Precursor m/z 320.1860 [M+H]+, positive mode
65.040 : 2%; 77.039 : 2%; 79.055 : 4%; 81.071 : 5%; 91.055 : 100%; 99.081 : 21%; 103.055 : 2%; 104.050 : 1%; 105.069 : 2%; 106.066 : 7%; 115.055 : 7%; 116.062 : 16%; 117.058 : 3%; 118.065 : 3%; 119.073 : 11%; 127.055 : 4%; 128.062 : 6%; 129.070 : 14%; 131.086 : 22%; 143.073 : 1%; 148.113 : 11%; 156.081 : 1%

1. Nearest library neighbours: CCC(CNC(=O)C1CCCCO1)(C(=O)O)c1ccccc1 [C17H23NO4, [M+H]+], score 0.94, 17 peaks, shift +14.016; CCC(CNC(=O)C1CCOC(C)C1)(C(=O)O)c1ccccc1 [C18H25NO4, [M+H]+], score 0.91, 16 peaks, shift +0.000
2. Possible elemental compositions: C18H25NO4 (+1.1 ppm), C15H26FNO5 (-2.4 ppm), C12H26N5O3P (+4.4 ppm), C9H24F3N7S (+6.7 ppm); 20 CHNOPSFCl formulas within 10 ppm
3. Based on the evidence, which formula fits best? C18H25NO4
4. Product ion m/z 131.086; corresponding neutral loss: C8H15NO4
5. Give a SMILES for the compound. c1ccc(C(CC)(CNC(=O)C2OC(C)CC2C)C(=O)O)cc1
6. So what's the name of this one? 2-{[(3,5-dimethyloxolan-2-yl)formamido]methyl}-2-phenylbutanoic acid
7. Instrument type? Bruker timsTOF Pro 2
8. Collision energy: 60 eV
9. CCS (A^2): 257.1
